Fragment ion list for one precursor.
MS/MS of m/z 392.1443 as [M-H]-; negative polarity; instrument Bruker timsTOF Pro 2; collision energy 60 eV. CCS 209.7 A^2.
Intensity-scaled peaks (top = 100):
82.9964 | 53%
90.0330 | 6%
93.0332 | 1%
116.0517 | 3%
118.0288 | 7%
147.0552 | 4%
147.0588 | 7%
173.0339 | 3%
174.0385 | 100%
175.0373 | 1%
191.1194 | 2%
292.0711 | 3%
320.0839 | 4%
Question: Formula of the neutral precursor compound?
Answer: C22H23N3O2S
Question: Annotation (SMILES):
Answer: CCN(CC)C(=O)c1ccc(NC(=O)c2ccc(-c3cccs3)nc2C)cc1
